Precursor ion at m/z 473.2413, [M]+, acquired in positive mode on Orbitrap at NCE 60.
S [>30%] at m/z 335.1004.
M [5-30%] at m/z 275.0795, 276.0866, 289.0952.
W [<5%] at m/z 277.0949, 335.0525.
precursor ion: C27H32F3N2O2+
formula: C27H32F3N2O2+
groups: ester, benzene ring, imidazole, trifluoromethyl
smiles: c1(-c2cccc(C(F)(F)F)c2)n(CC(=O)OC2CC(C)CCC2C(C)C)c2ccccc2[n+]1C
